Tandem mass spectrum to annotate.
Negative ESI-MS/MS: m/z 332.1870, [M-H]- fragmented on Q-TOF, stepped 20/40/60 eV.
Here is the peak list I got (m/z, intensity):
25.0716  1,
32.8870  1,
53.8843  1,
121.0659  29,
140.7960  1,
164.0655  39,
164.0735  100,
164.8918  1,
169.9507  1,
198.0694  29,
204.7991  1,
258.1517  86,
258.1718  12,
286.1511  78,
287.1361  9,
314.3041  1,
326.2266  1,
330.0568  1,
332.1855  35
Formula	C19H27NO4
Smiles	CCOC1CC(O)C12CCN(C(=O)c1ccc(CC)cc1O)CC2
